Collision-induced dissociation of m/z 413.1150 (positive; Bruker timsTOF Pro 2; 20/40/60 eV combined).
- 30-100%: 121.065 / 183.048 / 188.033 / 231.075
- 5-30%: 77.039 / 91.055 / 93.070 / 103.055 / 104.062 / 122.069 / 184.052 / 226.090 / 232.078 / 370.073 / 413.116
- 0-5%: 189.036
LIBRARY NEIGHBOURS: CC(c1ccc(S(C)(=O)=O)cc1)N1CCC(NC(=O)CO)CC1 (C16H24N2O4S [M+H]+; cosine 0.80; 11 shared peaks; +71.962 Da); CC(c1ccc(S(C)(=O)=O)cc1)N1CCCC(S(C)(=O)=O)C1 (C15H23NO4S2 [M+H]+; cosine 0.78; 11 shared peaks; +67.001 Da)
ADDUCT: [M+H]+
FORMULA: C19H19F3N2O3S
DIAGNOSTIC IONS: 91.055 = benzyl/tropylium
NAME: [1-(4-methanesulfonylphenyl)ethyl](methyl){[5-(trifluoromethyl)-1,3-benzoxazol-2-yl]methyl}amine
SMILES: CC(c1ccc(S(C)(=O)=O)cc1)N(C)Cc1nc2cc(C(F)(F)F)ccc2o1
